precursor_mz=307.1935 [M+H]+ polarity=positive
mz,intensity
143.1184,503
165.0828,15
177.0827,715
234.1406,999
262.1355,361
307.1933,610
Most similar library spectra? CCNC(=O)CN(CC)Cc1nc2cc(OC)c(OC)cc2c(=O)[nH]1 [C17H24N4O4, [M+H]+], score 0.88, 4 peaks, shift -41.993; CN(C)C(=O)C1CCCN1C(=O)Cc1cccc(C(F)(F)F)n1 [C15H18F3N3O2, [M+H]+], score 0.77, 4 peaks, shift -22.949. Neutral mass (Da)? 306.1856. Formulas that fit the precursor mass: C16H23FN4O (+2.1 ppm), C15H28ClFN2O (-3.9 ppm), C11H23F5N4 (+6.3 ppm), C15H27FO5 (+6.4 ppm), C9H20F2N10 (+7.1 ppm); 15 CHNOPSFCl formulas within 10 ppm. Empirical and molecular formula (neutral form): C16H23FN4O. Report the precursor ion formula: C16H24FN4O+. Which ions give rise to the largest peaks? 262.1355 C14H17FN3O+, 234.1406 C13H17FN3+, 177.0827 C10H10FN2+, 143.1184 C7H15N2O+. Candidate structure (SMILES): CCNC(=O)CN(CC)Cc1nc2cc(F)ccc2n1CC. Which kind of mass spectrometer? Bruker timsTOF Pro 2. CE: 20 eV. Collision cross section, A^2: 173.2.
